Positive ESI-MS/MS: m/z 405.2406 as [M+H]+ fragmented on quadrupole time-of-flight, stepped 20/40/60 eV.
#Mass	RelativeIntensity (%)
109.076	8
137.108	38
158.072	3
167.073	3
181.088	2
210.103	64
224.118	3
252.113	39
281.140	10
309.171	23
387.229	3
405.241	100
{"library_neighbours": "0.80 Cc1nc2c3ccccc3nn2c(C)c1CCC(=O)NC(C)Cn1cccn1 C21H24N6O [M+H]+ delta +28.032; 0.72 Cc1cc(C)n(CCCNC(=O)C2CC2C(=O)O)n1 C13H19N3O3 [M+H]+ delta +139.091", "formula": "C23H28N6O", "precursor_ion": "C23H29N6O+", "rdbe": "13", "smiles": "Cc1cc(C)n(CCCNC(=O)CCc2c(C)nc3c4ccccc4nn3c2C)n1"}
